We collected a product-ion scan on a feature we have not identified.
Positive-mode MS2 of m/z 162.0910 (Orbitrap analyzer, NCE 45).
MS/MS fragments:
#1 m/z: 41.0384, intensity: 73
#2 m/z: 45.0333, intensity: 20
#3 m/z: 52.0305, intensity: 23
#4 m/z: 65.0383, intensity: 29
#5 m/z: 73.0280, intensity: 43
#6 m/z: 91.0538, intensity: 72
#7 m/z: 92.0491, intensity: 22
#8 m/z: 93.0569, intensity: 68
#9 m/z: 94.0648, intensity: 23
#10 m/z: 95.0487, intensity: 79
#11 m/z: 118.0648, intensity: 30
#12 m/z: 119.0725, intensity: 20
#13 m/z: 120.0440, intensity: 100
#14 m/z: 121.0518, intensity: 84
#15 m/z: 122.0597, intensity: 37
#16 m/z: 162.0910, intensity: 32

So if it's [M+H-H2O]+, the molecule itself is 162.0910 + 17.0033 = 179.0943 Da.
2 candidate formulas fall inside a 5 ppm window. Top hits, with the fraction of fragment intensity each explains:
C10H13NO2 -1.9 ppm, 94%
Since C10H13NO2 explains more fragment intensity than any rival, it was chosen (-1.9 ppm, RDBE 5).
My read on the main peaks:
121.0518 C7H7NO+, loss of C3H5
120.0440 C7H6NO+, loss of C3H6
93.0569 C6H7N+, loss of C4H5O
91.0538 C7H7+, loss of C3H5NO
41.0384 C3H5+, loss of C7H7NO
Which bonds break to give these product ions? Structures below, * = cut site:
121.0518 *C(=O)c1cc(C)n(*)c1C
120.0440 *C(=O)c1cc(C)n(*)c1C
93.0569 *c1cc(C)n(*)c1C
Record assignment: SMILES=Cc1cc(C(=O)O)c(C)n1C1CC1; formula=C10H13NO2
